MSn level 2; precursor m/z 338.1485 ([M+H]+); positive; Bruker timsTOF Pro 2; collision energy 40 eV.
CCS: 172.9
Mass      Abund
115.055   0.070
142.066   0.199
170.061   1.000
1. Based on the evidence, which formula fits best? C17H18F3N3O
2. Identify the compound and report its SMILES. Cc1ccc2cccc(C(=O)N3CC(N)CCC3C(F)(F)F)c2n1
